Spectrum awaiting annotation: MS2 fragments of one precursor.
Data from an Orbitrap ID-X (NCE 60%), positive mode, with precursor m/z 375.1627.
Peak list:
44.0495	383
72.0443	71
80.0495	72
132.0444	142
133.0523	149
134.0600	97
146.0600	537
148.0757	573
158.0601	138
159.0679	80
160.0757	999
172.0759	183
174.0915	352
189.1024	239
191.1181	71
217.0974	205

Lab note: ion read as [M+H]+, so M = 375.1627 - 1.0073 = 374.1554 Da.
With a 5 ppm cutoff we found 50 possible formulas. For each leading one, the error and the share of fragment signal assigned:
C19H20F2N4O2 0.0 ppm, 100%
C14H18N10O3 -2.4 ppm, 100%
C16H21F3N4O3 -3.1 ppm, 100%
Tied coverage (C19H20F2N4O2 / C14H18N10O3). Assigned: C19H20F2N4O2 | 0.0 ppm | RDBE 11
Peak-by-peak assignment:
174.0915 C11H12NO+, loss of C8H9F2N3O
160.0757 C10H10NO+, loss of C9H11F2N3O
148.0757 C9H10NO+, loss of C10H11F2N3O
146.0600 C9H8NO+, loss of C10H13F2N3O
44.0495 C2H6N+, loss of C17H15F2N3O2
Correct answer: CC(NC(=O)N1CC2CC(C1)c1cccc(=O)n1C2)c1c(F)cncc1F with formula C19H20F2N4O2
